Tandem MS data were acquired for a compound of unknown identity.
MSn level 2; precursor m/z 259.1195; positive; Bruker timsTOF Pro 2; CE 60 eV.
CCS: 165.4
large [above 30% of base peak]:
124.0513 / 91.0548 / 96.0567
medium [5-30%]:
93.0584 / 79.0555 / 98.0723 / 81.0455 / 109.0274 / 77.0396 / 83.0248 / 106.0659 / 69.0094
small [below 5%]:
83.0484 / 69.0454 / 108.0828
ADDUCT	[M+H]+
NEUTRAL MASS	258.1117
PRECURSOR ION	C13H15N4O2+
FRAGMENTS	124.0513 C5H6N3O+; 96.0567 C4H6N3+; 93.0584 C6H7N+; 91.0548 C7H7+; 79.0555 C6H7+
DIAGNOSTIC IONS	77.0396 = phenyl
FORMULA	C13H14N4O2
RDBE	9
GROUPS	amide; benzene ring; pyrazole
SMILES	Cc1cccc(NC(=O)C(=O)Nc2ccn(C)n2)c1
NAME	N-(1-methyl-1H-pyrazol-3-yl)-N'-(3-methylphenyl)ethanediamide
